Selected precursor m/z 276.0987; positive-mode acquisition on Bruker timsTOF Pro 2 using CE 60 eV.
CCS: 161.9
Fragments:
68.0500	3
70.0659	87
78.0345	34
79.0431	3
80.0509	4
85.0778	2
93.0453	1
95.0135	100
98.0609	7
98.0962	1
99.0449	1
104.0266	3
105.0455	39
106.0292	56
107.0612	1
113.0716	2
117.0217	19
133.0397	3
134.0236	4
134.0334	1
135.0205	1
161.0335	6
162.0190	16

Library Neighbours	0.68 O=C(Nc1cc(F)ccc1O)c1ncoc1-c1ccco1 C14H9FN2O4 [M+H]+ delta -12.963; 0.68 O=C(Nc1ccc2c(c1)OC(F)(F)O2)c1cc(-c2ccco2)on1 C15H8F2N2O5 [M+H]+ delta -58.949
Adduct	[M+H]+
Neutral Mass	275.0906
Formula	C13H13N3O4
Precursor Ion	C13H14N3O4+
Fragments	106.0292 C6H4NO+; 105.0455 C6H5N2+; 95.0135 C5H3O2+; 78.0345 C5H4N+; 70.0659 C4H8N+
Name	5-(furan-2-yl)-N-(2-oxopiperidin-3-yl)-1,2-oxazole-3-carboxamide
Smiles	O=C(NC1CCCNC1=O)c1cc(-c2ccco2)on1
